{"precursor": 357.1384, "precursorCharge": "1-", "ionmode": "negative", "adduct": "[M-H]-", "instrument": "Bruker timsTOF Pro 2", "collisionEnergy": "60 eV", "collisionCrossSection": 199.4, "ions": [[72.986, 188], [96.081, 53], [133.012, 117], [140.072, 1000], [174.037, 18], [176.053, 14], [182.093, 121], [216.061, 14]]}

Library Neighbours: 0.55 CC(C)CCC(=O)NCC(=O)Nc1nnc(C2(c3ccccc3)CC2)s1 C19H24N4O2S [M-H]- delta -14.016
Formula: C18H22N4O2S
Fragments: 140.072 C7H10NO2-; 96.081 C6H10N-
Groups: amide; benzene ring
Smiles: CC(C)(C)C(=O)NCC(=O)Nc1nnc(C2(c3ccccc3)CC2)s1
Name: 2,2-dimethyl-N-({[5-(1-phenylcyclopropyl)-1,3,4-thiadiazol-2-yl]carbamoyl}methyl)propanamide
